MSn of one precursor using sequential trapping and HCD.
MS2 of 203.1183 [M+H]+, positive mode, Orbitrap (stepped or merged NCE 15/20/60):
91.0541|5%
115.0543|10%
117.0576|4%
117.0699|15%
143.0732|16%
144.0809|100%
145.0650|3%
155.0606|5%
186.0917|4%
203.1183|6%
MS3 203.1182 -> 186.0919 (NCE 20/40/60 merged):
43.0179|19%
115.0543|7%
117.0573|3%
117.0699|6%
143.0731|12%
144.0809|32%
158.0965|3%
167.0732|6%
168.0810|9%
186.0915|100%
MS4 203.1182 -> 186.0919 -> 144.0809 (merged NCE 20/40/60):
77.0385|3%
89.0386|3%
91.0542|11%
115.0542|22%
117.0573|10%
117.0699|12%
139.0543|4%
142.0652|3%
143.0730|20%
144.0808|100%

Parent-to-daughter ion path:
C12H15N2O+ -(H3N)-> C12H12NO+ -(C2H2O)-> C10H10N+
Question: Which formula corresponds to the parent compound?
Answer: C12H14N2O
Question: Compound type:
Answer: Indoles and derivatives / Indoles
Question: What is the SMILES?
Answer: CC(=O)NCCc1c[nH]c2ccccc12
Question: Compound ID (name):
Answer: N-Acetyltryptamine
